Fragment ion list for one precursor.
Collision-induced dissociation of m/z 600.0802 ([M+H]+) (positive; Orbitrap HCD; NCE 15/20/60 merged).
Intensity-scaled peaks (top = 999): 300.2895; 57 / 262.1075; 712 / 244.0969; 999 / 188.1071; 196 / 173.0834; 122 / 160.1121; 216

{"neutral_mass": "599.0726", "fragments": "244.0969 C14H14NO3+; 188.1071 C12H14NO+; 173.0834 C11H11NO+; 160.1121 C11H14N+", "formula": "C27H26BrN3O6S", "rdbe": "16", "groups": "amide; aniline nitrogen; benzene ring; piperazine; aryl bromide", "smiles": "CCN(CC)c1ccc2cc(C(=O)N3CCN(C(=O)C4=Cc5c(Br)cccc5S4(=O)=O)CC3)c(=O)oc2c1", "name": "STAT3-IN-3"}
